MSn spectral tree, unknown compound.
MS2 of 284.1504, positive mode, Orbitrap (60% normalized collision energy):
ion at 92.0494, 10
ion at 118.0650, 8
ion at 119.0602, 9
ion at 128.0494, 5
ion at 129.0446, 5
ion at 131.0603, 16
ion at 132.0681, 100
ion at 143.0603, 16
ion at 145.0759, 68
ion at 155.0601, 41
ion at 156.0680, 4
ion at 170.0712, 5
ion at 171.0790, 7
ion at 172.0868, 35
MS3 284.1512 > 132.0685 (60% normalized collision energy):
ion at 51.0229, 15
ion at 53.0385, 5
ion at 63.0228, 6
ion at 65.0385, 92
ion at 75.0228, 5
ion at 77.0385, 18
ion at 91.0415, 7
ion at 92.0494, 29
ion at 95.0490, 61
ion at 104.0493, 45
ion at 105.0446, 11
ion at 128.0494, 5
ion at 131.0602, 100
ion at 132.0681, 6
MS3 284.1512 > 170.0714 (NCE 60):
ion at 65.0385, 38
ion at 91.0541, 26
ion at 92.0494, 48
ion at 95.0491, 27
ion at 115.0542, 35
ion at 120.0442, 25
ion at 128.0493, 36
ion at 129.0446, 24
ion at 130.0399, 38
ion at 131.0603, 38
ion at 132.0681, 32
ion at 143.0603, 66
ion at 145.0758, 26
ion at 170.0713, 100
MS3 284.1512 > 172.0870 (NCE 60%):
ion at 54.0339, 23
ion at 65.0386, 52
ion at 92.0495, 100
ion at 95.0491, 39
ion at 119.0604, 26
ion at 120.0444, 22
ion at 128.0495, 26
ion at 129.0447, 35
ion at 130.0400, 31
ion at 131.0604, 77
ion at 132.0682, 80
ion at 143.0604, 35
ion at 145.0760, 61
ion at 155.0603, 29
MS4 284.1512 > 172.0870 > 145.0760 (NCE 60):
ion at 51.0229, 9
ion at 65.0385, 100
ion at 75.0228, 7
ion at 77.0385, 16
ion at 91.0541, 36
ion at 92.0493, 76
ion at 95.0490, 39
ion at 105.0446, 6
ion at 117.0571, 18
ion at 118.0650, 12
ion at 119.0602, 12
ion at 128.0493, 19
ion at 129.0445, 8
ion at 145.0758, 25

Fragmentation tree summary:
C15H18N5O+ -(C5H10N2O)-> C10H8N3+
C15H18N5O+ -(C5H8N2O)-> C10H10N3+ -(CHN)-> C9H9N2+
{"adduct": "[M+H]+", "formula": "C15H17N5O", "smiles": "c1ccnn1-c1ccccc1NCc1nc(C(C)C)no1"}
